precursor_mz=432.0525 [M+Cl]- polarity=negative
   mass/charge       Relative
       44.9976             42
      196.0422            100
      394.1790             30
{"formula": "C17H19NO8S", "fragments": "44.9976 CHO2-", "groups": "ester; lactam; alcohol; thioether", "smiles": "Cc1oc(=O)oc1COC(=O)C1=C(C2CCCO2)SC2C(C(C)O)C(=O)N12", "instrument": "Orbitrap ID-X", "collision_energy": "20% (normalized)"}
